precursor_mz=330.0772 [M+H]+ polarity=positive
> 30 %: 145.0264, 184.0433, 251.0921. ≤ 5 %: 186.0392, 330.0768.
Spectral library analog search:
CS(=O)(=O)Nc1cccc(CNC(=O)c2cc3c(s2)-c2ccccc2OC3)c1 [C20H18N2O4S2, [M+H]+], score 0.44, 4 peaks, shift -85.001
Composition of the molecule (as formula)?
C15H14F3NO2S
Annotated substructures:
sulfone; aniline nitrogen; benzene ring; aryl fluoride
Propose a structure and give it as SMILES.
Cc1ccc(NCc2cc(F)c(F)c(F)c2)cc1S(C)(=O)=O
Instrument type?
Bruker timsTOF Pro 2
CE:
20 eV
Collision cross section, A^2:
174.5
